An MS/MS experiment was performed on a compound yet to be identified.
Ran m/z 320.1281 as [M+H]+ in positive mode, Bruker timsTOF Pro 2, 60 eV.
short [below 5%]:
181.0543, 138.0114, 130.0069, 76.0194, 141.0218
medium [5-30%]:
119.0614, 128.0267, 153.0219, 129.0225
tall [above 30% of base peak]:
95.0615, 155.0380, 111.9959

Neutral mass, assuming [M+H]+: 320.1281 - 1.0073 = 319.1208 Da.
Mass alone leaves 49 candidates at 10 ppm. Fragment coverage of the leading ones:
C10H15F2N7O3 +1.2 ppm, 100%
C12H21N3O5S +2.0 ppm, 100%
C13H17N7OS -2.2 ppm, 100%
C15H18ClN5O +2.6 ppm, 100%
Fragment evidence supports C15H18ClN5O and C10H15F2N7O3 equally; accepted formula C15H18ClN5O at +2.6 ppm with RDBE 9.
Assigned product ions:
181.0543 C9H10ClN2+, loss of C6H9N3O
155.0380 C7H8ClN2+, loss of C8H11N3O
153.0219 C7H6ClN2+, loss of C8H13N3O
138.0114 C7H5ClN+, loss of C8H14N4O
129.0225 C5H6ClN2+, loss of C10H13N3O
111.9959 C5H3ClN+, loss of C10H16N4O
95.0615 C5H7N2+, loss of C10H12ClN3O
Confirmed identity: 1-[4-(5-chloropyridin-2-yl)piperazin-1-yl]-2-(1-methyl-1H-pyrazol-4-yl)ethan-1-one, C15H18ClN5O, Cn1cc(CC(=O)N2CCN(c3ccc(Cl)cn3)CC2)cn1
